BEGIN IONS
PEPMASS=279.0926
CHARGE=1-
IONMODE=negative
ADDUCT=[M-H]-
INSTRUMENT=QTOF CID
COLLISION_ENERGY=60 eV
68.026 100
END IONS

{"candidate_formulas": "C12H16N4O2S (+1.7 ppm), C9H17FN4O3S (-2.4 ppm), C10H18FN2O4P (+3.8 ppm), C9H15ClF2N6 (-5.7 ppm), C11H18ClF5 (-6.6 ppm); 28 CHNOPSFCl formulas within 10 ppm", "formula": "C12H16N4O2S", "precursor_ion": "C12H15N4O2S-", "fragments": "68.026 C2H2N3-", "smiles": "Cc1ccc(S(=O)(=O)NCCn2cncn2)c(C)c1"}
